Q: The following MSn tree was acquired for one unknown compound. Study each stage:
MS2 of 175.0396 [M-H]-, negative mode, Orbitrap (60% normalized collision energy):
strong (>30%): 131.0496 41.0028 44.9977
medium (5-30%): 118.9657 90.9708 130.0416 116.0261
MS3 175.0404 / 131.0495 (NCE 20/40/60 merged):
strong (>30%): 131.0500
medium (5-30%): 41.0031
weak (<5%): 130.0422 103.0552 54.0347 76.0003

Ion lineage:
C10H7O3-, minus CO2 gives C9H7O-
{"formula": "C10H8O3", "smiles": "Cc1cccc2cc(C(=O)O)oc12"}
